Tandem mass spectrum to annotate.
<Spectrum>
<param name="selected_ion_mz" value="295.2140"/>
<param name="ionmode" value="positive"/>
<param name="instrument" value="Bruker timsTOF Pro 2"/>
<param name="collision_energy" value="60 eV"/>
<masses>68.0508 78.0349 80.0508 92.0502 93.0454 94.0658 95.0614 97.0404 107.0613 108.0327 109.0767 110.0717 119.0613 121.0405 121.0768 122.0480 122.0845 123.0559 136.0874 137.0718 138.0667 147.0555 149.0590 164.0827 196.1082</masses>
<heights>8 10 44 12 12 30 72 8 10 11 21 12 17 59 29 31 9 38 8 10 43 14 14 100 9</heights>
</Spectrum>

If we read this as [M+H]+, the neutral should be 295.2140 - 1.0073 = 294.2067 Da.
Got 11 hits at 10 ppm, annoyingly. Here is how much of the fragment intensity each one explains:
C15H26N4O2 +3.9 ppm, 98%
C10H27ClN8 +6.8 ppm, 50%
C20H26N2 -9.8 ppm, 43%
For C15H26N4O2, m/z 97.0404 corresponds to C4H5N2O+; C10H27ClN8 offers no such fragment.
Fragment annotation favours C15H26N4O2, with a +3.9 ppm error and RDBE of 5.
Main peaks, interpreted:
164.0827 C8H10N3O+, loss of C7H17NO
138.0667 C6H8N3O+, loss of C9H19NO
123.0559 C6H7N2O+, loss of C9H20N2O
122.0480 C6H6N2O+, loss of C9H21N2O
121.0768 C7H9N2+, loss of C8H18N2O2
121.0405 C6H5N2O+, loss of C9H22N2O
95.0614 C5H7N2+, loss of C10H20N2O2
94.0658 C6H8N+, loss of C9H19N3O2
80.0508 C5H6N+, loss of C10H21N3O2
Substructures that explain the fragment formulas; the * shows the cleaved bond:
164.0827 *CCn1nc(C)c(NC(*)=O)c1C
138.0667 *C(=O)Nc1c(C)nn(*)c1C
121.0768 *CCn1nc(C)c(*)c1C
95.0614 *c1c(C)nn(*)c1C
The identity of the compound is COCCn1nc(C)c(NC(=O)NC2CCCCC2)c1C, formula C15H26N4O2.
